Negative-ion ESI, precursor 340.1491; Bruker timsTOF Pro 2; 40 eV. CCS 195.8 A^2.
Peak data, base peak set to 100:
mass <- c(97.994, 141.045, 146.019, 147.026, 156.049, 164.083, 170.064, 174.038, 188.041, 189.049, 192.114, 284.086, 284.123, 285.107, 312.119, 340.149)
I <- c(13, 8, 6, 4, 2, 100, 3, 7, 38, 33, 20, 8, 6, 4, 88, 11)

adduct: [M-H]-
formula: C19H23N3OS
smiles: O=C(Nc1nc(Cc2ccccc2)cs1)C1CCN(C2CC2)CC1
